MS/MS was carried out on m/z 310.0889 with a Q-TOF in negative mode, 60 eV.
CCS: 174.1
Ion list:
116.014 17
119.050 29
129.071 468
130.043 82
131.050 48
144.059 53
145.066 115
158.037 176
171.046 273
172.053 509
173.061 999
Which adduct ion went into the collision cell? [M-H]-. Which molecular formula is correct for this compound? C18H14FNO3. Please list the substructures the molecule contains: amide, benzene ring, aryl fluoride. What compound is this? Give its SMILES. Cc1ccc2c(=O)cc(C(=O)Nc3ccc(F)cc3)oc2c1C.
